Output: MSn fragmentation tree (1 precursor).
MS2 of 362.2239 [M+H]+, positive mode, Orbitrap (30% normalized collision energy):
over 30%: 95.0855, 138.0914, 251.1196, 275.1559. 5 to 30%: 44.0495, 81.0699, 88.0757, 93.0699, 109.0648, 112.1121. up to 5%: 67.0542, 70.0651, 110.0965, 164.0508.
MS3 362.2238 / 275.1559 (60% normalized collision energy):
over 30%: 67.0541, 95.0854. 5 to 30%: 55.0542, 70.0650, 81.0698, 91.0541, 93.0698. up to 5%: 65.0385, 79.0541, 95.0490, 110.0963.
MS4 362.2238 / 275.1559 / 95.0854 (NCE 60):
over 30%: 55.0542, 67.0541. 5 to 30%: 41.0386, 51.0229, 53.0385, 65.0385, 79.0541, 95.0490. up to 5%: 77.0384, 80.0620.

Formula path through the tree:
C20H29FN3O2+, minus C4H9NO gives C16H20FN2O+, minus C9H9FN2O gives C7H11+
{"formula": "C20H28FN3O2", "smiles": "c1(C(CNC(=O)N2CCC(C3CC3)C2)N2CCOCC2)ccccc1F"}
